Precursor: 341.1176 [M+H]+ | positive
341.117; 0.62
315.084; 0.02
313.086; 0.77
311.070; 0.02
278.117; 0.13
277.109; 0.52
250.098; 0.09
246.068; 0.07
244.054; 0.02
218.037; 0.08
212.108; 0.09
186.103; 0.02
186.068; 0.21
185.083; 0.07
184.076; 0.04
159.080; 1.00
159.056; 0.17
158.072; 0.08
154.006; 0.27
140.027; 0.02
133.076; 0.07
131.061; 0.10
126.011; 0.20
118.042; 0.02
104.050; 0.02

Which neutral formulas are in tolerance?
C12H22Cl2F4N2 (+2.1 ppm), C18H17ClN4O (+3.6 ppm), C13H22F2N2O2S2 (+3.7 ppm), C13H22FO7P (+4.7 ppm), C20H20O3S (-8.8 ppm); 81 CHNOPSFCl formulas within 10 ppm
Q: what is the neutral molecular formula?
C18H17ClN4O
Parent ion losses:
C2H4 (ethylene) to 313.086
2D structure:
CCN(C(=O)c1ccc(-n2cncn2)c(C)c1)c1ccccc1Cl
Instrument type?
Bruker timsTOF Pro 2
Which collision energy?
40 eV
Collision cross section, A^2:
187.2
